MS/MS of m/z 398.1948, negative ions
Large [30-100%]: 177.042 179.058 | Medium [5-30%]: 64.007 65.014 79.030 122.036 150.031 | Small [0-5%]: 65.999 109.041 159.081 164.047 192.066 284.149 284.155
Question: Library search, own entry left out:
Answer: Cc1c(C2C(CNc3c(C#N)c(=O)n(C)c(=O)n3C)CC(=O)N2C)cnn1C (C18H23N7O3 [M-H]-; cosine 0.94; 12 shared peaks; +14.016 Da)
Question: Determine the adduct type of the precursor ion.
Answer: [M-H]-
Question: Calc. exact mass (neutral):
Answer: 399.2019
Question: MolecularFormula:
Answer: C19H25N7O3
Question: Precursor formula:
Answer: C19H24N7O3-
Question: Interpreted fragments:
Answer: 179.058 C7H7N4O2-, 177.042 C7H5N4O2-, 150.031 C6H4N3O2-, 122.036 C5H4N3O-, 109.041 C5H5N2O-
Question: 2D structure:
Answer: Cc1nn(C)c(C)c1C1C(CNc2c(C#N)c(=O)n(C)c(=O)n2C)CC(=O)N1C
Question: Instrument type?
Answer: Bruker timsTOF Pro 2
Question: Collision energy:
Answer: 60 eV
Question: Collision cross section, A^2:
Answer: 195.7
